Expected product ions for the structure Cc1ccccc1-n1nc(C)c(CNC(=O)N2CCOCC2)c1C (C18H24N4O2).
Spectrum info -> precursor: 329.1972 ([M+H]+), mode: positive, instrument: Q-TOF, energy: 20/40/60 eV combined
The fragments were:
major (> 30 %): 242.129	329.198	199.123 | moderate (5–30 %): 187.123	158.097	171.092	144.081	185.107	143.073	91.054 | minor (≤ 5 %): 184.100	132.081	157.087	183.093	130.066
